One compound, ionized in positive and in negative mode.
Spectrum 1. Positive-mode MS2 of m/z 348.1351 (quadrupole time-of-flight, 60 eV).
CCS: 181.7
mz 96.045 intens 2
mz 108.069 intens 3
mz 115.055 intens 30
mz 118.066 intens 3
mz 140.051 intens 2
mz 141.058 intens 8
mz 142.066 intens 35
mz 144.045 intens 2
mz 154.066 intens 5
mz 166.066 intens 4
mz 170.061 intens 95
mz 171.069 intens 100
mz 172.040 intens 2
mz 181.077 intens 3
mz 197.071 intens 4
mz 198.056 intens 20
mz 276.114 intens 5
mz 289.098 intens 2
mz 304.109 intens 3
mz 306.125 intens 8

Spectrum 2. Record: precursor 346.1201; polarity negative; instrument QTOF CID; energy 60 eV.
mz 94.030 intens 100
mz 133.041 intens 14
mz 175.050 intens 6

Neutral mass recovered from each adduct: 347.1278 from 348.1351 as [M+H]+, 347.1274 from 346.1201 as [M-H]-.
Molecular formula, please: C20H17N3O3. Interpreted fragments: from the [M+H]+ precursor, 306.125 C18H16N3O2+; 198.056 C12H8NO2+; 171.069 C11H9NO+; 170.061 C11H8NO+; 142.066 C10H8N+. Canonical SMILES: CC(=O)Nc1cccc(NC(=O)c2cccc(Oc3ccncc3)c2)c1.
